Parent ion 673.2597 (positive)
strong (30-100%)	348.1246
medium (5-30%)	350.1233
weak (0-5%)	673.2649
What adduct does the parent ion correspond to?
[2M+Na]+
Formula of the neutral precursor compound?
C16H23NO4S
Proposed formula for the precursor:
C32H46N2NaO8S2+
Which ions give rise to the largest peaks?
348.1246 C16H23NNaO4S+
Which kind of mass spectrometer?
Bruker timsTOF Pro 2
Collision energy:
20 eV
Collision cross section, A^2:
249.2
